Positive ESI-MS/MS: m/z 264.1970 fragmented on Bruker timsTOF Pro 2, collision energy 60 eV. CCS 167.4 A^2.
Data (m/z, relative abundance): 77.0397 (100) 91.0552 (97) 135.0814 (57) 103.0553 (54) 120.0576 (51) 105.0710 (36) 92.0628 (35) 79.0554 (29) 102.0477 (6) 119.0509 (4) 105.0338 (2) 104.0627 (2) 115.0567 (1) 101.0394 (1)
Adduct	[M+H]+
Precursor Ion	C16H26NO2+
Fragments	135.0814 C9H11O+, 120.0576 C8H8O+, 103.0553 C8H7+, 91.0552 C7H7+, 77.0397 C6H5+
Formula	C16H25NO2
Groups	alcohol; methoxy; tertiary amine; benzene ring; piperidine
Smiles	CCC1(O)CCN(Cc2ccc(C)c(OC)c2)CC1
